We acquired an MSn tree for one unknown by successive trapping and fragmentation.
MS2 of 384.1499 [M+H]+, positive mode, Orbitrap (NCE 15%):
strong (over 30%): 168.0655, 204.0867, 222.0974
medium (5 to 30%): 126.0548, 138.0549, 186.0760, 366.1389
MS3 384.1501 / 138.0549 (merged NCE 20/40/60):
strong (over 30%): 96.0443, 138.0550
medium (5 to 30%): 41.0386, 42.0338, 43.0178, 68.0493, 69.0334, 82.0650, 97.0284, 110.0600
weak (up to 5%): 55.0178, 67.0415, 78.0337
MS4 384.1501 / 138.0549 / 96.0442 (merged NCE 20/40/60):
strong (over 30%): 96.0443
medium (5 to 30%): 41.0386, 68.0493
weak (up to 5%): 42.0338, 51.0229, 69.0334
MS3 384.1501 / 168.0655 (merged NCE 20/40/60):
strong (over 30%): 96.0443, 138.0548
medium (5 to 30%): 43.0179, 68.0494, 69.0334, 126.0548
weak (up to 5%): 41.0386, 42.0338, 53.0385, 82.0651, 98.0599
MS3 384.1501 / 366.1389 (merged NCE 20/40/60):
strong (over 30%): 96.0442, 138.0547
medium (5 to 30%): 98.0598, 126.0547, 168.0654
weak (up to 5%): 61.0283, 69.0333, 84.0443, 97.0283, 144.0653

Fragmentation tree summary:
C14H26NO11+, minus C7H18O9 gives C7H8NO2+, minus C2H2O gives C5H6NO+
C14H26NO11+, minus C6H16O8 gives C8H10NO3+
C14H26NO11+, minus H2O gives C14H24NO10+
{"formula": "C14H25NO11", "smiles": "CC(=O)NC1C(O)OC(CO)C(OC2OC(CO)C(O)C(O)C2O)C1O", "name": "N-acetyllactosamine"}
